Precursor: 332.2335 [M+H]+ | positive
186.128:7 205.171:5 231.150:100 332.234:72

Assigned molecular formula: C19H29N3O2. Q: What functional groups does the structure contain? alcohol, tertiary amine, urea, benzene ring, pyrrolidine. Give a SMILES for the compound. O=C(NCC1CCN(CCc2ccccc2)C1)NCC1(O)CCC1. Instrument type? Bruker timsTOF Pro 2. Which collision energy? 20 eV. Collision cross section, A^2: 183.2.
